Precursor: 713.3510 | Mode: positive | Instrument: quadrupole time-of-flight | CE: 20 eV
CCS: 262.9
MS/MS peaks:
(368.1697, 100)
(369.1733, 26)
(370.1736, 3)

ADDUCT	[2M+Na]+
FORMULA	C17H23N5O3
FRAGMENTS	368.1697 C17H23N5NaO3+
